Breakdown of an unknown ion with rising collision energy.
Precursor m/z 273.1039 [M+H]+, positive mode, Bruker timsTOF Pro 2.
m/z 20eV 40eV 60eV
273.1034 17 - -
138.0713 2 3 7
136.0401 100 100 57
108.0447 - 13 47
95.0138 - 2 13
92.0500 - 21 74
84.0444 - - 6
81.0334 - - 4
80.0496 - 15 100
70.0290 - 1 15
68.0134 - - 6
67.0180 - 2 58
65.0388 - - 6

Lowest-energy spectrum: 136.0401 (C7H6NO2+) on top. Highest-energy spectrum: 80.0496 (C5H6N+) on top.
1. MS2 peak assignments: 136.0401 C7H6NO2+; 108.0447 C6H6NO+; 92.0500 C6H6N+; 80.0496 C5H6N+; 70.0290 C3H4NO+
2. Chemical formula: C15H13FN2O2
3. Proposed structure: Cc1cc(=O)c(C(=O)N2CCc3ccc(F)cc32)c[nH]1
